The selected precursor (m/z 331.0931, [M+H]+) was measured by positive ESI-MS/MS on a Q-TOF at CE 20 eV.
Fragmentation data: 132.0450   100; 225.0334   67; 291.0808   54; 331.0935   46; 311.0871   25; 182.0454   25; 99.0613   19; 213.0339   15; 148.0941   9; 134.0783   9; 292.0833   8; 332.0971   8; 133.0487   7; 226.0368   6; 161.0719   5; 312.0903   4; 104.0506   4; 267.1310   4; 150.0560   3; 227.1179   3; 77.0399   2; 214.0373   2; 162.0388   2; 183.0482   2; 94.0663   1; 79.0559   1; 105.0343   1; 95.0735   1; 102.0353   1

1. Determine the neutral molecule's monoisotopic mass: 330.0850
2. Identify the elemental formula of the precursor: C14H17F2N2O3S+
3. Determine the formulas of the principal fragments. 311.0871 C14H16FN2O3S+; 291.0808 C14H15N2O3S+; 225.0334 C9H9N2O3S+
4. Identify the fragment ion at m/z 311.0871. C14H16FN2O3S+
5. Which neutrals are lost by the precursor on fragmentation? FH (hydrogen fluoride) to 311.0871
6. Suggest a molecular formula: C14H16F2N2O3S
7. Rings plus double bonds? 7
8. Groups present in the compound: sulfonamide, benzene ring, piperidine
9. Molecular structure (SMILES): CC1CN(S(=O)(=O)Cc2noc3ccccc23)CCC1(F)F
